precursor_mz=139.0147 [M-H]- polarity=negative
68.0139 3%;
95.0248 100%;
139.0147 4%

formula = C5H4N2O3
fragments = 95.0248 C4H3N2O-
smiles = O=C(O)c1c[nH]ncc1=O
instrument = Orbitrap ID-X
collision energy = NCE 30%
